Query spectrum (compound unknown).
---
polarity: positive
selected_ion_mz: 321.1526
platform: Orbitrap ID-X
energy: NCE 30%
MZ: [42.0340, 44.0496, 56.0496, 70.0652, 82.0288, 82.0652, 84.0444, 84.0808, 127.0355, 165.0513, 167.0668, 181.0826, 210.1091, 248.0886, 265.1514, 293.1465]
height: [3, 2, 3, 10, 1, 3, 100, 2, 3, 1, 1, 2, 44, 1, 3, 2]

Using [M+H]+, the arithmetic 321.1526 - 1.0073 gives 320.1453 Da for M.
Formula: C16H18F2N4O, +1.4 ppm, RDBE 9 (one of 16 candidates at 5 ppm).
MS2 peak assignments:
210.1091 C12H14F2N+, loss of C4H5N3O
84.0444 C4H6NO+, loss of C12H13F2N3
82.0652 C5H8N+, loss of C11H11F2N3O
70.0652 C4H8N+, loss of C12H11F2N3O
42.0340 C2H4N+, loss of C14H15F2N3O
Solution: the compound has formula C16H18F2N4O and SMILES Cn1cc(C(=O)N2CCC(Cc3ccc(F)c(F)c3)CC2)nn1.
